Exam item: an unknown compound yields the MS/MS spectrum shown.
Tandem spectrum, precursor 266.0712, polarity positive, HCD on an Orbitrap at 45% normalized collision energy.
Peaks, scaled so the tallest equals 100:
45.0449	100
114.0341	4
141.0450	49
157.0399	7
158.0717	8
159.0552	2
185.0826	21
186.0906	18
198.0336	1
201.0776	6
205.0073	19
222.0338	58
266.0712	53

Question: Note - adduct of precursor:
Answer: [M+H]+
Question: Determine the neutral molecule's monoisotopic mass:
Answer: 265.0633
Question: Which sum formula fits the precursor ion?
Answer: C10H12N5O2S+
Question: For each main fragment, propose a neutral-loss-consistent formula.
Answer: 186.0906 C10H10N4+; 185.0826 C10H9N4+
Question: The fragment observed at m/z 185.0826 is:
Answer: C10H9N4+
Question: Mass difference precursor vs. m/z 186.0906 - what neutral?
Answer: H2NO2S
Question: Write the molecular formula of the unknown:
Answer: C10H11N5O2S
Question: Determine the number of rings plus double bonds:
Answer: 8
Question: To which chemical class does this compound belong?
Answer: Benzenoids > Benzene and substituted derivatives > Benzenesulfonamides
Question: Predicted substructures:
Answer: aniline nitrogen; sulfonamide; benzene ring; pyrimidine
Question: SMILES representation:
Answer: Nc1cc(Nc2ccc(S(N)(=O)=O)cc2)ncn1
Question: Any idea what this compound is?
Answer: 4-[(6-AMINO-4-PYRIMIDINYL)AMINO]BENZENESULFONAMIDE
